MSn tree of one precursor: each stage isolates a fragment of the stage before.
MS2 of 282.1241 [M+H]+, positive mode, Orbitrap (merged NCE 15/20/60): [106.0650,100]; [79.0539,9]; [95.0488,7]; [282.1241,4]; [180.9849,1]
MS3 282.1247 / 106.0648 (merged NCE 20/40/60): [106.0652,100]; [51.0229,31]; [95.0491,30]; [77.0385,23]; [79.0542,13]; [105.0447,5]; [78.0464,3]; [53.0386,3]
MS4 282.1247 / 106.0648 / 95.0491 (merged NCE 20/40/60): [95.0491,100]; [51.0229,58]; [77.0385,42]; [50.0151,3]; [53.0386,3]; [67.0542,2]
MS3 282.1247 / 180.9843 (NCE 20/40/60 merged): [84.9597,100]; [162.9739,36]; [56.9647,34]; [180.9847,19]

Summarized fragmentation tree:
C16H16N3O2+, minus C9H8N2O2 gives C7H8N+
Composition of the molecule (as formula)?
C16H15N3O2
Name:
4-{(phenylamino)acetyl}-3,4-dihydroquinoxalin-2(1h)-one
Identify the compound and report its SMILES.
O=C1CN(C(=O)CNc2ccccc2)c2ccccc2N1
